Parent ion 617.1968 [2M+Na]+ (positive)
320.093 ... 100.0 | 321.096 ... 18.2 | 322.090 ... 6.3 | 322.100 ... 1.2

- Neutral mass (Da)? 297.1035
- Which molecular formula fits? C14H19NO4S
- Assign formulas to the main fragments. 320.093 C14H19NNaO4S+
- Which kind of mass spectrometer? Bruker timsTOF Pro 2
- Collision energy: 20/40/60 eV combined
- Collision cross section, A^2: 238.6
